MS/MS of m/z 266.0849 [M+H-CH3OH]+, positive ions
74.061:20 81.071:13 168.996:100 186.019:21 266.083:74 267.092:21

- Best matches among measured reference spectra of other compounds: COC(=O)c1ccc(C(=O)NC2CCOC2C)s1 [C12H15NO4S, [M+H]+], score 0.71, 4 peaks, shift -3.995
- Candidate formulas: C14H19NO4S (+1.2 ppm), C9H14F3N5O3 (-3.5 ppm), C9H20ClN5O2S (+4.1 ppm), C10H18F2N3O3P (-5.2 ppm), C6H15F4N5O4 (-7.3 ppm); 32 CHNOPSFCl formulas within 10 ppm
- Molecular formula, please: C14H19NO4S
- Major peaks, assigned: 168.996 C7H5O3S+, 81.071 C6H9+, 74.061 C3H8NO+
- In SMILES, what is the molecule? COC(=O)c1ccc(C(=O)NC2CCCCC2OC)s1
- MS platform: Bruker timsTOF Pro 2
- CE: 20 eV
- CCS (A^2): 159.3
